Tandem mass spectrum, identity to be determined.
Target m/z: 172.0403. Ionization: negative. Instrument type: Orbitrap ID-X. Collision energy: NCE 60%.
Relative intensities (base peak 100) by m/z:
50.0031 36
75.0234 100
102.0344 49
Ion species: [M-H]-. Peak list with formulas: 75.0234 C6H3-, 50.0031 C3N-. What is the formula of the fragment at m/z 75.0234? C6H3-. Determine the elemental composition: C10H7NO2. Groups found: carboxylic acid, nitrile, benzene ring. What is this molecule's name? 8-Cyanobicyclo[4.2.0]octa-1(6),2,4-triene-2-carboxylic acid. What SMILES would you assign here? N#CC1Cc2cccc(C(=O)O)c21.
